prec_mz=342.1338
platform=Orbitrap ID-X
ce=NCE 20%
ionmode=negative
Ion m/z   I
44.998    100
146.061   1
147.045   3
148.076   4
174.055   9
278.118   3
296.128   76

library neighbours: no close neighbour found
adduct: [M+HCOO]-
candidate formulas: C13H20ClN5O (-0.1 ppm), C13H19F4NO2 (+1.4 ppm), C18H19NO3 (-3.0 ppm), C11H24FN3OS2 (+3.8 ppm); 14 CHNOPSFCl formulas within 5 ppm
formula: C18H19NO3
smiles: COc1cccc(CC(=O)NC2c3ccccc3CC2O)c1
